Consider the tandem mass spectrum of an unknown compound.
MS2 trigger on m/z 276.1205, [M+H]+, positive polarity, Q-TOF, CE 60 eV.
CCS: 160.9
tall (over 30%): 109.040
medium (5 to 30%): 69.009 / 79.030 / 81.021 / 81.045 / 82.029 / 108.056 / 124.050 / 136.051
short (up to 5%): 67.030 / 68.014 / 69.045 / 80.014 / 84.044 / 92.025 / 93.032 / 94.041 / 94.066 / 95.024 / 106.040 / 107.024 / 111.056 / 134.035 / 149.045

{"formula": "C11H13N7O2", "smiles": "O=c1c2cnn(C)c2nnn1Cc1nc(C(C)C)no1"}
